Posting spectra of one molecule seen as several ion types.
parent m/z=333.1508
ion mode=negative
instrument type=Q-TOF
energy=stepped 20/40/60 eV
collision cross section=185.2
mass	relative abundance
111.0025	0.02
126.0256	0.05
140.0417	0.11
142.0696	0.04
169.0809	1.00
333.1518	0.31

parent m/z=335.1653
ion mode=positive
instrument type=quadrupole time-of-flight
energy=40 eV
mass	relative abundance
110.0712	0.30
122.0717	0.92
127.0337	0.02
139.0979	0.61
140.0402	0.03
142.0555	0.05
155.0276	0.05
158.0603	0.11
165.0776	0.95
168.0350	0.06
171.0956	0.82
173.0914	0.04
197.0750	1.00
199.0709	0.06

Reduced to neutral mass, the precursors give 334.1581 from 333.1508 as [M-H]-; 334.1580 from 335.1653 as [M+H]+.
Give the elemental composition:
C15H22N6OS
For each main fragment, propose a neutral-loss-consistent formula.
from the [M-H]- precursor, 169.0809 C8H13N2S-; 142.0696 C7H12NS-; 140.0417 C6H8N2S-; 126.0256 C5H6N2S-
What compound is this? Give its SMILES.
CCCc1nc(NC(=O)NCc2nnc3n2CCC3)sc1CC
